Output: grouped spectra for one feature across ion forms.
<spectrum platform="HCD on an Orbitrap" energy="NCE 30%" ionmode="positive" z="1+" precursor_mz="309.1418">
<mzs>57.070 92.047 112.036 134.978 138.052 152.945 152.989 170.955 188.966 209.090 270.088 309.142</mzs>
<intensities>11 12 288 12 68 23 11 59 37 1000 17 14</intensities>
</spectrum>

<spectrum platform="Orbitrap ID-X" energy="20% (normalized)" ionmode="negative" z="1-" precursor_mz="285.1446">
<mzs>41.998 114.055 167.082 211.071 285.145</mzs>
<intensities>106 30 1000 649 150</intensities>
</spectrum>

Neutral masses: 286.1526 from 309.1418 as [M+Na]+; 286.1519 from 285.1446 as [M-H]-.
FORMULA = C13H22N2O5
FRAGMENTS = from the [M-H]- precursor, 211.071 C9H11N2O4-, 167.082 C8H11N2O2-, 41.998 CNO-
NAME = Boc-ala-pro-oh
SMILES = CC(NC(=O)OC(C)(C)C)C(=O)N1CCCC1C(=O)O
